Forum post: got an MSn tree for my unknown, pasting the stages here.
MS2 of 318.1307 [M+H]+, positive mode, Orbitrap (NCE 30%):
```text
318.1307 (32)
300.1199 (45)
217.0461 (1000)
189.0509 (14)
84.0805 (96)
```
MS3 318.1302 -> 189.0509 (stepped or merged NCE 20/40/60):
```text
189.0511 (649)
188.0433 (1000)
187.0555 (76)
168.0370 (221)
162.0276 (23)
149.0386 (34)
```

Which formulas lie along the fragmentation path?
C18H18F2NO2+ -(C6H11NO2)-> C12H7F2+
1. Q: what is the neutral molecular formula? C18H17F2NO2
2. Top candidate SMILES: O=C(c1cccc(-c2c(F)cccc2F)c1)N1CCCC(O)C1
